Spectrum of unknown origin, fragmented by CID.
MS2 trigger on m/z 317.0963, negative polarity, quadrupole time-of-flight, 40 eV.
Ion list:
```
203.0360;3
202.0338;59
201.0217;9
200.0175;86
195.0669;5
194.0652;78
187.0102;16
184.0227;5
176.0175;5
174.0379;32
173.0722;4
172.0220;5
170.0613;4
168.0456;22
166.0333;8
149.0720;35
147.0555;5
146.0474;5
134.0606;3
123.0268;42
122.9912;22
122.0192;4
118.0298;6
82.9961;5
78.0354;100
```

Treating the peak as [M-H]- leaves a neutral of 317.0963 + 1.0073 = 318.1036 Da.
At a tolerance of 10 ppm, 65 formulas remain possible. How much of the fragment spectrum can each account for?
C16H18N2O3S -0.7 ppm, 98%
C10H19N6O2PS +2.5 ppm, 98%
C13H16F2N2O5 +2.7 ppm, 93%
C9H15FN8O2S +4.1 ppm, 98%
Tie-break: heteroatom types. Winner C16H18N2O3S (-0.7 ppm, RDBE 9); runner-up C10H19N6O2PS needs more element kinds.
Product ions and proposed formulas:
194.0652 C10H12NOS-, loss of C6H5NO2
166.0333 C8H8NOS-, loss of C8H9NO2
149.0720 C8H9N2O-, loss of C8H8O2S
147.0555 C8H7N2O-, loss of C8H10O2S
146.0474 C8H6N2O-, loss of C8H11O2S
123.0268 C7H7S-, loss of C9H10N2O3
118.0298 C7H4NO-, loss of C9H13NO2S
82.9961 C4H3S-, loss of C12H14N2O3
78.0354 C5H4N-, loss of C11H13NO3S
The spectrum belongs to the C16H18N2O3S compound CCN(C(=O)c1cncc(C(=O)O)c1)C(C)Cc1ccsc1.
